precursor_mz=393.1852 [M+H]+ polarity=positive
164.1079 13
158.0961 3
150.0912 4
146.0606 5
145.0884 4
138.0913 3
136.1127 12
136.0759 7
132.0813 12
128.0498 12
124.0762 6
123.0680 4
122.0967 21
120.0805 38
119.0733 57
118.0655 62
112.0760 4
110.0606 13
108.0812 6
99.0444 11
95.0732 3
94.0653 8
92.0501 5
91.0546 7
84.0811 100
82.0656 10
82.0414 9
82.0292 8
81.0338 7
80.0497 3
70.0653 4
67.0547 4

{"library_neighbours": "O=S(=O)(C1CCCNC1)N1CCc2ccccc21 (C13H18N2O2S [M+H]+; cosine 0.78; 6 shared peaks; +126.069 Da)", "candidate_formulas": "C20H28N2O4S (+2.4 ppm), C15H29ClN6O2S (+4.6 ppm), C19H31Cl2FN2O (-4.7 ppm); 103 CHNOPSFCl formulas within 10 ppm", "formula": "C20H28N2O4S", "smiles": "CCOC1CC(C(=O)N2CCCC(S(=O)(=O)N3CCc4ccccc43)C2)C1", "instrument": "Bruker timsTOF Pro 2", "collision_energy": "60 eV", "ccs": "189.3"}
